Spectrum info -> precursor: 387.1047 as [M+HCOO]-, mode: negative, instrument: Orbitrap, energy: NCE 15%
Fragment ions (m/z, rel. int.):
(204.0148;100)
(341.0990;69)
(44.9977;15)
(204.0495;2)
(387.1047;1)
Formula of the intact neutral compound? C15H22N2O3S2
Output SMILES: CCOc1ccccc1NC(=O)NCC1(O)CSCCSC1
